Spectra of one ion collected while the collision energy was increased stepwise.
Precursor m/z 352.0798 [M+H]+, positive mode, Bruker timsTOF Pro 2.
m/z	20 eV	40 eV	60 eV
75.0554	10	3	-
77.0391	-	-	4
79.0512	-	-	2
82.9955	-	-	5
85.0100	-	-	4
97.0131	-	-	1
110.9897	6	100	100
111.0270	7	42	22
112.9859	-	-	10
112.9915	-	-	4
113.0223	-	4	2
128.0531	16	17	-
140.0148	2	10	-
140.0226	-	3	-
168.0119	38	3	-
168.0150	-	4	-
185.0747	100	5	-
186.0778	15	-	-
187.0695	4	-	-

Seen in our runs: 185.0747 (C8H13N2OS+) tops the low-energy scan, 110.9897 (C5H3OS+) tops the high-energy scan.
Main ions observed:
185.0747 C8H13N2OS+, 168.0119 C7H6NO2S+, 128.0531 C6H10NS+, 111.0270 C6H7S+, 110.9897 C5H3OS+, 75.0554 C2H7N2O+
Composition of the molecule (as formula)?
C15H17N3O3S2
In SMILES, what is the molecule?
c1(CCNC(=O)CNC(=O)CNC(=O)c2cccs2)cccs1
